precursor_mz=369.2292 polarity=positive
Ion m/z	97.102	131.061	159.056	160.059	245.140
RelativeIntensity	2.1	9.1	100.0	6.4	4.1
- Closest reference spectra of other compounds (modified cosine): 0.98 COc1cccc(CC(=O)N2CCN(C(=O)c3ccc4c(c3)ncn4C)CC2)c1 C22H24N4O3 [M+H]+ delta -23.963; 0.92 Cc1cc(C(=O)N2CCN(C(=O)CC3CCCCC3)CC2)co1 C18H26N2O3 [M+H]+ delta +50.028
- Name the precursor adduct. [M+H]+
- Neutral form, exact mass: 368.2212
- Formula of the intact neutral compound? C21H28N4O2
- Assigned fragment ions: 245.140 C13H17N4O+, 159.056 C9H7N2O+, 131.061 C8H7N2+
- Give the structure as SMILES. Cn1cnc2cc(C(=O)N3CCN(C(=O)CC4CCCCC4)CC3)ccc21
- Compound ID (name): 2-cyclohexyl-1-[4-(1-methyl-1H-1,3-benzodiazole-5-carbonyl)piperazin-1-yl]ethan-1-one
- Which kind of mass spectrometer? Bruker timsTOF Pro 2
- Collision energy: 40 eV
- Collision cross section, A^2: 199.6
